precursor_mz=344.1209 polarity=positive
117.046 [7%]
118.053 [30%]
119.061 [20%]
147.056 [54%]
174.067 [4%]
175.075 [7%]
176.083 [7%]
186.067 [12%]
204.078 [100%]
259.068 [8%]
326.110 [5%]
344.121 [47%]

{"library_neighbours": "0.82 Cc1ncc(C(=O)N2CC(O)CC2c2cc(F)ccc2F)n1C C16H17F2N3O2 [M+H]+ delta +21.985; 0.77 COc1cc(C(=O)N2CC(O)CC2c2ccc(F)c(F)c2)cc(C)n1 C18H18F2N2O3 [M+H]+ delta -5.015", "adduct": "[M+H]+", "formula": "C18H15F2N3O2", "precursor_ion": "C18H16F2N3O2+", "fragments": "326.110 C18H14F2N3O+; 204.078 C10H10N3O2+", "rdbe": "12", "smiles": "O=C(c1ccc2nccn2c1)N1CC(O)CC1c1ccc(F)c(F)c1", "instrument": "Bruker timsTOF Pro 2", "collision_energy": "40 eV", "ccs": "175.8"}
